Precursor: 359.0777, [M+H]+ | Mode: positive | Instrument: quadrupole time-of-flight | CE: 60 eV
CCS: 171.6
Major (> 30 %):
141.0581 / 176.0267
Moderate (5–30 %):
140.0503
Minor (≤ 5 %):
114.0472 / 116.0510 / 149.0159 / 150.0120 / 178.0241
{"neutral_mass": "358.0696", "formula": "C16H14ClF3N2O2", "smiles": "c1ccc2cc(Cl)cc(CN3CC(C(=O)O)C(C(F)(F)F)C3)c2n1"}
